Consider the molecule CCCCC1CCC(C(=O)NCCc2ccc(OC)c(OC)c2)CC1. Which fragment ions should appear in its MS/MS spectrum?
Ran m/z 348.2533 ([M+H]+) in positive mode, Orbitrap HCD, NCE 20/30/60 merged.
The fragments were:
[55.054,35]; [57.070,16]; [69.070,13]; [79.054,2]; [81.070,5]; [83.085,62]; [97.101,17]; [105.070,7]; [133.065,5]; [134.073,4]; [135.080,3]; [139.148,11]; [150.067,24]; [165.091,100]; [182.118,69]; [348.253,31]
